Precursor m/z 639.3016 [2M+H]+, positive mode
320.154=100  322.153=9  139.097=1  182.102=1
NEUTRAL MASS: 319.1467
FORMULA: C15H21N5OS
FRAGMENTS: 320.154 C15H22N5OS+
SMILES: c1(CNC(=O)NC(c2cccs2)C(C)C)nnc2n1CCC2
NAME: 1-[2-methyl-1-(thiophen-2-yl)propyl]-3-({5H,6H,7H-pyrrolo[2,1-c][1,2,4]triazol-3-yl}methyl)urea
INSTRUMENT: Bruker timsTOF Pro 2
COLLISION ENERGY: 20 eV
CCS: 243.7
